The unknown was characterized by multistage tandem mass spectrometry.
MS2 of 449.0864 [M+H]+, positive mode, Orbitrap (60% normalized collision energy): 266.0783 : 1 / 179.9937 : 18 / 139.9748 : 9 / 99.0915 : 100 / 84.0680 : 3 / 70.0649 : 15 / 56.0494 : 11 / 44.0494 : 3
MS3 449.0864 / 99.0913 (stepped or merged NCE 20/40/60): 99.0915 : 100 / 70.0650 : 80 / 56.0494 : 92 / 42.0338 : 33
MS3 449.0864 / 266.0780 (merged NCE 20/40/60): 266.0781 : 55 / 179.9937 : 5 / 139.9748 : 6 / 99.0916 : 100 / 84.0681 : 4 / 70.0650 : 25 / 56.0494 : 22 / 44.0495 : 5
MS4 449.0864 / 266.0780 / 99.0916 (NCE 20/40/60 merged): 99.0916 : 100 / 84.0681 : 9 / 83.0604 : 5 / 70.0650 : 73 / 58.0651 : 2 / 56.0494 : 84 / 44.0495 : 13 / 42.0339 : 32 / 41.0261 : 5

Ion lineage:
C20H22ClN4O2S2+, minus C15H11ClN2O2S2 gives C5H11N2+
C20H22ClN4O2S2+, minus C8H6ClNO2 gives C12H16N3S2+, minus C7H5NS2 gives C5H11N2+
Q: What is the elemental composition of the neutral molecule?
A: C20H21ClN4O2S2
Q: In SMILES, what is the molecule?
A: COc1ccc(Cl)cc1NC(=O)N1CCN(Cc2nc(-c3cccs3)cs2)CC1
